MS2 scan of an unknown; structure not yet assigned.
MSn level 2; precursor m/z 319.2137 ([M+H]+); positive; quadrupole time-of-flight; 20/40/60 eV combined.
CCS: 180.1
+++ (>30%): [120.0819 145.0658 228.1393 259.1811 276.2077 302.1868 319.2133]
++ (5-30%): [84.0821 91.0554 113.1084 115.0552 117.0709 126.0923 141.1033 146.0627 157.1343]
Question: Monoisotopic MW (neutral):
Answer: 318.2056
Question: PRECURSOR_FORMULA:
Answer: C17H27N4O2+
Question: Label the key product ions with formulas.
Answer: 302.1868 C17H24N3O2+; 276.2077 C16H26N3O+; 259.1811 C16H23N2O+; 228.1393 C15H18NO+; 157.1343 C8H17N2O+; 145.0658 C10H9O+; 126.0923 C7H12NO+; 120.0819 C8H10N+
Question: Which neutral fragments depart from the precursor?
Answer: H3N (ammonia) to 302.1868; CHNO (isocyanic acid) to 276.2077
Question: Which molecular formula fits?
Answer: C17H26N4O2
Question: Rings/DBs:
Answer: 7
Question: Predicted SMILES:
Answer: c1(C)cccc(C(CC(=O)N2CCCC2CNC)NC(N)=O)c1
